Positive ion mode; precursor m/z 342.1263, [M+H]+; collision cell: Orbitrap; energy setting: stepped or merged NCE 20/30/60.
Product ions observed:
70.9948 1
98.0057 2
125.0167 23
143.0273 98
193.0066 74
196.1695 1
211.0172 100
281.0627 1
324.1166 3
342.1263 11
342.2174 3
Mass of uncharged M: 341.1198. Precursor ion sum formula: C18H20N3O2S+. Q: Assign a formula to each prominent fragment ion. 324.1166 C18H18N3OS+, 193.0066 C8H5N2O2S+, 125.0167 C5H5N2S+. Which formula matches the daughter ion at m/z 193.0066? C8H5N2O2S+. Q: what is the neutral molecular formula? C18H19N3O2S. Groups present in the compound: amide; benzene ring; thiazole; pyrimidine. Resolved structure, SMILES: CCCCc1ccc(NC(=O)c2cnc3scc(C)n3c2=O)cc1.
